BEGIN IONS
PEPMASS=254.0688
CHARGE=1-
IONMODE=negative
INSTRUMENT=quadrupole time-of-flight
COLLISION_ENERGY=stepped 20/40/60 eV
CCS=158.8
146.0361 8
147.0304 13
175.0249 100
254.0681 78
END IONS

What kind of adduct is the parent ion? [M-H]-
Monoisotopic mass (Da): 255.0756
The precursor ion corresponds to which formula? C12H8N5O2-
Give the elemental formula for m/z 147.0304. C6H3N4O-
Neutral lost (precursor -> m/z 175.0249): C5H5N
Determine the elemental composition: C12H9N5O2
Top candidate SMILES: O=C(Nc1nnc(-c2ccco2)[nH]1)c1ccccn1
